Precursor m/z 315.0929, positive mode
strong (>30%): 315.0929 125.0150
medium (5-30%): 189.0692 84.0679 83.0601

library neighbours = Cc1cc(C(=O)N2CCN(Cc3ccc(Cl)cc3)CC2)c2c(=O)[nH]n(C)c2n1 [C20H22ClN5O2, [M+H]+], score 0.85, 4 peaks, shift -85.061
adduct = [M+H]+
formula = C14H19ClN2O2S
fragments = 189.0692 C7H13N2O2S+, 125.0150 C7H6Cl+, 84.0679 C4H8N2+, 83.0601 C4H7N2+
rdbe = 6
smiles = c1cc(Cl)ccc1CN1CCN(S(=O)(=O)C2CC2)CC1
instrument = Orbitrap ID-X
collision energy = NCE 20%
